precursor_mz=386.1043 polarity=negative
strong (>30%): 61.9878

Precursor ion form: [M+Cl]-. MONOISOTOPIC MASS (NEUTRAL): 351.1350. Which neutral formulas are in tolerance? C17H22ClN3O3 (-0.2 ppm), C16H22N3O4P (+0.3 ppm), C13H26ClF3NO2P (+2.1 ppm), C11H23ClN7O2P (+2.7 ppm), C15H27ClNO4P (-4.9 ppm); 31 CHNOPSFCl formulas within 5 ppm. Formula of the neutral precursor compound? C17H22ClN3O3. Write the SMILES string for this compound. NC(=O)C1CN(C(=O)NCC2(c3ccc(Cl)cc3)CCC2)CCO1. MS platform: Orbitrap ID-X. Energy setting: stepped or merged NCE 20/60.
